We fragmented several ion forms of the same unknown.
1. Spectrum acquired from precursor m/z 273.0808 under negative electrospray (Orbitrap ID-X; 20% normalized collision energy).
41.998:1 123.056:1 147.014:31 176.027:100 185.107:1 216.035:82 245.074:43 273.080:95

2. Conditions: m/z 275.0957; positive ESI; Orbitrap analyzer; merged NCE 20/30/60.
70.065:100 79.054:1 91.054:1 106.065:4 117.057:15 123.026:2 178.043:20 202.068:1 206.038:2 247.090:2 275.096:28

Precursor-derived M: 274.0881 from 273.0808 as [M-H]-; 274.0884 from 275.0957 as [M+H]+.
Q: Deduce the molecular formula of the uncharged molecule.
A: C13H14N4OS
Q: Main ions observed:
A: from the [M+H]+ precursor, 178.043 C8H8N3S+, 70.065 C4H8N+
Q: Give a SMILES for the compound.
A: O=C(Nc1snnc1-c1ccccc1)C1CCCN1
